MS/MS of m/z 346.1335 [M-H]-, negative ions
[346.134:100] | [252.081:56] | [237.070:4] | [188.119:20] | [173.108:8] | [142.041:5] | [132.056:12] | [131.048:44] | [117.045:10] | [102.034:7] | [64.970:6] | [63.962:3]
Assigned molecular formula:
C16H21N5O2S
SMILES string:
C(CCC)Nc1cc(C#N)ccc1S(=O)(=O)NCCc1cn[nH]c1
Instrument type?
Orbitrap ID-X
Which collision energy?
stepped or merged NCE 20/45/60
